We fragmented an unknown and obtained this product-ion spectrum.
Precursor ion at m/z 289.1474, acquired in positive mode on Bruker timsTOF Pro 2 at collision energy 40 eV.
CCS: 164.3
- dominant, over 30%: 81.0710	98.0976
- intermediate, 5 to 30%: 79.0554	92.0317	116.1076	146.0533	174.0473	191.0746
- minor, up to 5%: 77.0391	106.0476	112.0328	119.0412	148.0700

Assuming [M+H]+, what neutral mass results? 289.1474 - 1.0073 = 288.1401 Da.
Candidates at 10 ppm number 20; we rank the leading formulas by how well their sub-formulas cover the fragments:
C12H18F2N4O2 +1.2 ppm, 100%
C15H17FN4O +5.2 ppm, 97%
C14H22ClFN2O -1.2 ppm, 89%
C18H16N4 +9.1 ppm, 89%
C13H22FN2O2P -0.6 ppm, 87%
On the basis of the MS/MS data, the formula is C12H18F2N4O2 (+1.2 ppm; 5 rings and double bonds).
Top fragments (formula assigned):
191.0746 C6H9F2N4O+, loss of C6H10O
174.0473 C6H6F2N3O+, loss of C6H13NO
148.0700 C5H8F2N3+, loss of C7H11NO2
146.0533 C5H6F2N3+, loss of C7H13NO2
116.1076 C6H14NO+, loss of C6H5F2N3O
98.0976 C6H12N+, loss of C6H7F2N3O2
81.0710 C6H9+, loss of C6H10F2N4O2
Fragment-to-structure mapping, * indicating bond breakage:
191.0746 *NC(=O)Nc1cnn(CC(F)F)c1
174.0473 *C(=O)Nc1cnn(CC(F)F)c1
148.0700 *Nc1cnn(CC(F)F)c1
146.0533 *Nc1cnn(CC(F)F)c1
The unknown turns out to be 3-[1-(2,2-difluoroethyl)-1H-pyrazol-4-yl]-1-[(1S,2S)-2-hydroxycyclohexyl]urea; its formula is C12H18F2N4O2 and its SMILES is O=C(Nc1cnn(CC(F)F)c1)NC1CCCCC1O.
